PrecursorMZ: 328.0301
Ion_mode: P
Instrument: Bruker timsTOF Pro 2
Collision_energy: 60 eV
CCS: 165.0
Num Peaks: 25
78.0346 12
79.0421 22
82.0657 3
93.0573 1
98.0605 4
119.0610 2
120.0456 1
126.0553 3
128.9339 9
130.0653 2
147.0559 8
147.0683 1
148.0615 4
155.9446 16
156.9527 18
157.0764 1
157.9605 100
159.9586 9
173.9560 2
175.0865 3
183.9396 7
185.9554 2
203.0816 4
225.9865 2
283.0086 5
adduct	[M+H]+
formula	C12H14BrN3O3
groups	amide, alcohol, pyridine, piperidine, aryl bromide
name	1-(3-bromopyridine-4-carbonyl)-3-hydroxypiperidine-3-carboxamide
smiles	C1CN(C(=O)c2ccncc2Br)CC(O)(C(N)=O)C1
